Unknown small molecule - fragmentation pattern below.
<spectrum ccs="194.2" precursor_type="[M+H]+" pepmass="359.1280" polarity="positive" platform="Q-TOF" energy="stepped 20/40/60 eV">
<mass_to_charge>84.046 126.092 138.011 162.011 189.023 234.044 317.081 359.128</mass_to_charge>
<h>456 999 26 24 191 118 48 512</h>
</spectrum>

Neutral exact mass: 358.1197
Report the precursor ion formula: C18H20ClN4O2+
Main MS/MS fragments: 317.081 C15H14ClN4O2+, 234.044 C11H9ClN3O+, 189.023 C10H6ClN2+, 126.092 C7H12NO+, 84.046 C4H6NO+
Fragment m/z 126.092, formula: C7H12NO+
Give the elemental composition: C18H19ClN4O2
Translate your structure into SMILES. CC(C)N1CC(NC(=O)c2ccnc(-c3ccc(Cl)cc3)n2)CC1=O
What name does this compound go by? 2-(4-chlorophenyl)-N-[5-oxo-1-(propan-2-yl)pyrrolidin-3-yl]pyrimidine-4-carboxamide
